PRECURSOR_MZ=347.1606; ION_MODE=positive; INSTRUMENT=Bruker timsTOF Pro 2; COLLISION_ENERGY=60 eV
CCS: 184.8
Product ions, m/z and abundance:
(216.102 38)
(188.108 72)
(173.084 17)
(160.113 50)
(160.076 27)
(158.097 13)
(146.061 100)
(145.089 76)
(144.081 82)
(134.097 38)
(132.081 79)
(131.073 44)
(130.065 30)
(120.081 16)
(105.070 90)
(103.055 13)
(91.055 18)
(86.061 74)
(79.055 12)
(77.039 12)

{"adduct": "[M+H]+", "formula": "C18H22N2O5", "smiles": "Cc1ccc(N2CCC(C(=O)N3CCOCC3C(=O)O)C2=O)cc1C"}
